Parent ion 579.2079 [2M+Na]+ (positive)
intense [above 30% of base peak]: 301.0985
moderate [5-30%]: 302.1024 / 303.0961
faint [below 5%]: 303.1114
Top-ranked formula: C14H18N2O2S
Which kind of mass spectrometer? Bruker timsTOF Pro 2
CE: 40 eV
Collision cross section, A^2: 247.3
